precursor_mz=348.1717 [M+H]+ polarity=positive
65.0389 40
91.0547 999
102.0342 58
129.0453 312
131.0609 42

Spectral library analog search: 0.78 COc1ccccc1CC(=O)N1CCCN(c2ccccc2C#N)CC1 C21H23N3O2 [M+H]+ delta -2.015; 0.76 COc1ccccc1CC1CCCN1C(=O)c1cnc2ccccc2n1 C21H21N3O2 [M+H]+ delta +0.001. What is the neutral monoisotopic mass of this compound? 347.1634. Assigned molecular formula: C21H21N3O2. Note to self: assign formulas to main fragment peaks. 129.0453 C8H5N2+, 102.0342 C7H4N+, 91.0547 C7H7+. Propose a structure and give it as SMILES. O=C(c1nccc2cccnc12)N(Cc1ccccc1)CC1CCCO1. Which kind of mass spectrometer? Bruker timsTOF Pro 2. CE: 60 eV. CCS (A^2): 182.1.
